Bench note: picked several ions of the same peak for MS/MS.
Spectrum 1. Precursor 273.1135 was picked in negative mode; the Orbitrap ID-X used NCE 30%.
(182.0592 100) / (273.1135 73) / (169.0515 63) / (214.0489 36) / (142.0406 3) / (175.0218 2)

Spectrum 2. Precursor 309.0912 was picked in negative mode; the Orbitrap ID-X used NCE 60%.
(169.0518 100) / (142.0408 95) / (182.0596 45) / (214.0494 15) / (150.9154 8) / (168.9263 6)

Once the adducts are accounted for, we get 274.1208 from 273.1135 as [M-H]-, 274.1218 from 309.0912 as [M+Cl]-.
Q: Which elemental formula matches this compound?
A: C17H14N4
Q: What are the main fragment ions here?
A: from the [M+Cl]- precursor, 182.0596 C10H6N4-, 169.0518 C9H5N4-, 142.0408 C8H4N3-
Q: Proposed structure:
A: N#Cc1ccc2ncnc(NCCc3ccccc3)c2c1
Q: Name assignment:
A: Senexin A
